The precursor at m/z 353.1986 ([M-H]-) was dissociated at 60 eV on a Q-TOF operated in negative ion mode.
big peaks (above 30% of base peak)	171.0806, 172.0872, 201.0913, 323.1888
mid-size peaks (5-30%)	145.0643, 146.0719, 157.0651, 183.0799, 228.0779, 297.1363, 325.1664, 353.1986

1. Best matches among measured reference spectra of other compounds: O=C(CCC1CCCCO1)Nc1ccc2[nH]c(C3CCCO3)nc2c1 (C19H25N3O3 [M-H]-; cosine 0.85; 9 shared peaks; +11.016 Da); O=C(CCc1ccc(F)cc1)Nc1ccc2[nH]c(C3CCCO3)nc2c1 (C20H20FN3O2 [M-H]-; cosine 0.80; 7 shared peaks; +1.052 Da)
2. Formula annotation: C20H26N4O2
3. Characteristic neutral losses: CH2O (formaldehyde) to 323.1888
4. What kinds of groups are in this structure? amide, secondary amine, benzene ring, piperidine, pyrrolidine, imidazole
5. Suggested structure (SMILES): O=C(CC1CC2CCC(C1)N2)Nc1ccc2[nH]c(C3CCCO3)nc2c1
